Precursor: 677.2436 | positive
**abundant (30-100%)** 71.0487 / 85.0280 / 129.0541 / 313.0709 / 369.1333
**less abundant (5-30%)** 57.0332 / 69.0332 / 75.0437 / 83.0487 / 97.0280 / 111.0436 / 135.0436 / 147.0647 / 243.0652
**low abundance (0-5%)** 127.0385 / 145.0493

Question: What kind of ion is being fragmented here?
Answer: [M+H]+
Question: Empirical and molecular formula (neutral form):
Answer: C33H40O15
Question: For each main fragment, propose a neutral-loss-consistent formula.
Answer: 369.1333 C21H21O6+; 313.0709 C17H13O6+; 85.0280 C4H5O2+
Question: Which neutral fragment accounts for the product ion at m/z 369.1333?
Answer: C12H20O9
Question: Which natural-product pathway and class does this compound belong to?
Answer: Shikimates and Phenylpropanoids; Flavonoids
Question: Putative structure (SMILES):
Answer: COc1ccc(-c2oc3c(CC=C(C)C)c(O)cc(O)c3c(=O)c2OC2OC(C)C(O)C(O)C2OC2OC(CO)C(O)C(O)C2O)cc1
Question: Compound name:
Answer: Sagittatoside A
Question: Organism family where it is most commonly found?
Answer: Berberidaceae
Question: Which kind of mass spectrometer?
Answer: Orbitrap ID-X
Question: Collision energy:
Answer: merged NCE 15/20/30/60
